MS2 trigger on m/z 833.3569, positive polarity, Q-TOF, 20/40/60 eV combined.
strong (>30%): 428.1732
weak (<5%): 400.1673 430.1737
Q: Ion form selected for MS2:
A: [2M+Na]+
Q: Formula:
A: C19H27N5O3S
Q: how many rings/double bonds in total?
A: 9
